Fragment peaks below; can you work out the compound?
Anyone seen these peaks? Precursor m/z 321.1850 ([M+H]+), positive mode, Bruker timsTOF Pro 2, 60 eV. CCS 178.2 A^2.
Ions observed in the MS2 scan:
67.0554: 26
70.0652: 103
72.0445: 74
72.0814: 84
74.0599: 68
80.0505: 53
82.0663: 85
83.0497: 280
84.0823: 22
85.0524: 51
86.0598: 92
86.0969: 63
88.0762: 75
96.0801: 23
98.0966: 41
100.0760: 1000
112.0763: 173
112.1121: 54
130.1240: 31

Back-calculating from [M+H]+, 321.1850 - 1.0073 yields a neutral mass of 320.1777 Da.
How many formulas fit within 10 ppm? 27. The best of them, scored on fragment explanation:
C12H22F2N6O2 +1.5 ppm, 100%
C14H28N2O4S +2.3 ppm, 100%
C15H21FN6O +5.1 ppm, 100%
C11H24N6O5 -9.7 ppm, 100%
Fragment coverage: C14H28N2O4S equals C11H24N6O5. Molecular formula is C14H28N2O4S (+2.3 ppm, RDBE 2).
Fragment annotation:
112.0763 C6H10NO+, loss of C8H19NO3S
100.0760 C5H10NO+, loss of C9H19NO3S; methylene-morpholinium
86.0598 C4H8NO+, loss of C10H21NO3S
83.0497 C5H7O+, loss of C9H22N2O3S
82.0663 C5H8N+, loss of C9H21NO4S
72.0814 C4H10N+, loss of C10H19NO4S
70.0652 C4H8N+, loss of C10H21NO4S
Substructures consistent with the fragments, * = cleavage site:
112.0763 *CC1CN(C*)CCO1
86.0598 *C1CN(*)CCO1
83.0497 *CC1CCOC1
72.0814 *N(*)CC(C)C
Formula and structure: C14H28N2O4S; CC(C)CN1CCOC(CNS(=O)(=O)CC2CCOC2)C1
